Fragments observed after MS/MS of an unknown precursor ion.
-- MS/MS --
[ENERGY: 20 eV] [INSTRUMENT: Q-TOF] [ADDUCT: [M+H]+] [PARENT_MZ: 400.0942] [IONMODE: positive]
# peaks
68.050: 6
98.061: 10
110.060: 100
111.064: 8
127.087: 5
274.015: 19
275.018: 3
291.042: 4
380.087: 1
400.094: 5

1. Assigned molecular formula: C17H16F3N3O3S
2. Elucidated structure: Cc1noc(C)c1CNC(=O)CC1Sc2ccc(C(F)(F)F)cc2NC1=O
